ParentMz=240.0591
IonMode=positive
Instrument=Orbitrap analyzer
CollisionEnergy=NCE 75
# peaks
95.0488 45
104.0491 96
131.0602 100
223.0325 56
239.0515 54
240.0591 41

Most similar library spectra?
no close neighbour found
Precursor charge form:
[M+H-H2O]+
Mass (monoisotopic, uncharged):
257.0623
Formula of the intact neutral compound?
C13H11N3OS
Exercise: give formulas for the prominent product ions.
239.0515 C13H9N3S+, 223.0325 C13H7N2S+, 131.0602 C8H7N2+
Structure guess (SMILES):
N(O)=C(Cc1nc2ccccc2[nH]1)c1cccs1
